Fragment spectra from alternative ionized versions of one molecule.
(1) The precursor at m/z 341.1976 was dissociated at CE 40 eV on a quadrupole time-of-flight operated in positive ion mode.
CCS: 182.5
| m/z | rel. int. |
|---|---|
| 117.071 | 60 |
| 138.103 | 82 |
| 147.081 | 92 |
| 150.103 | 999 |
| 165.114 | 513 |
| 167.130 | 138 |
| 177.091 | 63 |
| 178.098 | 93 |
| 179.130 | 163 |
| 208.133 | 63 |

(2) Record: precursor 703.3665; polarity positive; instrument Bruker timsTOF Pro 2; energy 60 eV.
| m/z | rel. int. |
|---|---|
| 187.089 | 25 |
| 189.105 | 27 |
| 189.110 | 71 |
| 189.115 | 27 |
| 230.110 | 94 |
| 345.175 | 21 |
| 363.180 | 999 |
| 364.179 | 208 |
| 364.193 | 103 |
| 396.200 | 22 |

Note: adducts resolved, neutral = 340.1903 from 341.1976 as [M+H]+; 340.1886 from 703.3665 as [2M+Na]+.
Q: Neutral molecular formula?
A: C19H24N4O2
Q: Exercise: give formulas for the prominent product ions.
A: from the [M+H]+ precursor, 179.130 C9H15N4+, 178.098 C9H12N3O+, 167.130 C8H15N4+, 165.114 C8H13N4+, 150.103 C8H12N3+
Q: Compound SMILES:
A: O=C(COc1ccc2c(c1)CCC2)NCc1nnc2n1CCCCC2
Q: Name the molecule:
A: 2-(2,3-dihydro-1H-inden-5-yloxy)-N-({5H,6H,7H,8H,9H-[1,2,4]triazolo[4,3-a]azepin-3-yl}methyl)acetamide
